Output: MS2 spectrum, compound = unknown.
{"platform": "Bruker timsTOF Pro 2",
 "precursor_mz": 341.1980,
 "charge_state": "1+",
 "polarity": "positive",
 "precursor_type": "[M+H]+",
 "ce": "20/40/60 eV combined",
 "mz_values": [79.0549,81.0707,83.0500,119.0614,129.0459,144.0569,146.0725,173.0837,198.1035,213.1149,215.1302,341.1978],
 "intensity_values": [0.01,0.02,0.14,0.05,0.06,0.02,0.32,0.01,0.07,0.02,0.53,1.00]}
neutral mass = 340.1899
precursor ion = C19H25N4O2+
fragments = 215.1302 C12H15N4+; 198.1035 C12H12N3+; 146.0725 C8H8N3+; 129.0459 C8H5N2+; 83.0500 C5H7O+
formula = C19H24N4O2
rdbe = 10
smiles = O=C(CCC1CCOC1)Nc1nc2ccccc2nc1N1CCCC1
